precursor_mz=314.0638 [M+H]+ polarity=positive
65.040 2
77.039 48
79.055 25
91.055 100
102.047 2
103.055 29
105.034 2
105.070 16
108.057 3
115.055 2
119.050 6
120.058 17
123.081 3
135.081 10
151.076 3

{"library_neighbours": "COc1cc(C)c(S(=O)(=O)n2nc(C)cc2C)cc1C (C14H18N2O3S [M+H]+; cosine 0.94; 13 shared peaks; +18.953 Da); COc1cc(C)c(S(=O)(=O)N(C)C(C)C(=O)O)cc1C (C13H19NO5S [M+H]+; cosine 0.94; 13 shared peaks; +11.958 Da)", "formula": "C12H15N3O3S2", "precursor_ion": "C12H16N3O3S2+", "fragments": "135.081 C9H11O+; 105.070 C8H9+; 103.055 C8H7+; 91.055 C7H7+; 77.039 C6H5+", "groups": "methoxy, sulfonamide, benzene ring", "smiles": "O=S(=O)(Nc1nnc(C)s1)c1cc(C)c(OC)cc1C", "instrument": "Bruker timsTOF Pro 2", "collision_energy": "60 eV", "ccs": "170.8"}
